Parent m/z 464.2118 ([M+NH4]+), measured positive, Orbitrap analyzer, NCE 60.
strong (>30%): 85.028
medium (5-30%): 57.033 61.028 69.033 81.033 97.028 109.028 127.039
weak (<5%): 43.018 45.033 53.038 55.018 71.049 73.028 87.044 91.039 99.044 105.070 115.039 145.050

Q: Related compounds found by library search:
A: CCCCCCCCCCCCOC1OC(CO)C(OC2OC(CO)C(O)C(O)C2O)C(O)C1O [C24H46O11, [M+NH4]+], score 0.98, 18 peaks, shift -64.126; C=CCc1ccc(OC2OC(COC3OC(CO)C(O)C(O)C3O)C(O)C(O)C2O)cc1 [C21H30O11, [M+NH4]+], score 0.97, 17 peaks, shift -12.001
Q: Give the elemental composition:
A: C20H30O11
Q: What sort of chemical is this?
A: Carbohydrates and carbohydrate conjugates
Q: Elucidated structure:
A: OCC1OC(OC2C(OCCc3ccccc3)OC(CO)C(O)C2O)C(O)C(O)C1O
Q: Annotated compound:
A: Phenethyl sophoroside
